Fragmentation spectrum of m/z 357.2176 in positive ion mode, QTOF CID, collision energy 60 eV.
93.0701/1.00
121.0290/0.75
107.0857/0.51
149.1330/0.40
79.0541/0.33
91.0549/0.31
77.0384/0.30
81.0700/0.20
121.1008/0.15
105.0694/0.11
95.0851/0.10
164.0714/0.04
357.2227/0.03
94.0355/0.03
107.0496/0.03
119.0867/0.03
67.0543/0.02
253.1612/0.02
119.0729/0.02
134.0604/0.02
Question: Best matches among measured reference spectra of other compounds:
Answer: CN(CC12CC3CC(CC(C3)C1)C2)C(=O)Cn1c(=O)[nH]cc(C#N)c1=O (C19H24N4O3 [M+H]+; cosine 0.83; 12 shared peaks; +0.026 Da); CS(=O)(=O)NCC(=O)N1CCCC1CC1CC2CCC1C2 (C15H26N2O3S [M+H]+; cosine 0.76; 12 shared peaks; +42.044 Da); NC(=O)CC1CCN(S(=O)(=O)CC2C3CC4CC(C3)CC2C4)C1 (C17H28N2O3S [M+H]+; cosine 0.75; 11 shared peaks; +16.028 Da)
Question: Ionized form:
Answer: [M+H]+
Question: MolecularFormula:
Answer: C21H28N2O3
Question: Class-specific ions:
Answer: 77.0384 = phenyl
Question: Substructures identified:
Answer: amide; benzene ring
Question: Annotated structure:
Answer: C1C2CC3CC(C2)CC1(CN(C)C(=O)c1ccc(OCC(N)=O)cc1)C3
